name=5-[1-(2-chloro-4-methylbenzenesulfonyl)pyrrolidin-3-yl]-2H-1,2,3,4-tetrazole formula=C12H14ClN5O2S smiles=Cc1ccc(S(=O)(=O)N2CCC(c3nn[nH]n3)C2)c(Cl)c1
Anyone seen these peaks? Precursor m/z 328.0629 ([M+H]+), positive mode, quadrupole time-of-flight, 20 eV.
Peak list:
110.072:4 125.016:28 138.078:8 141.011:17 153.022:17 172.982:3 188.978:100 202.040:33 218.004:4 258.035:7 273.046:3 300.058:6 328.064:61
CCS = 167.8
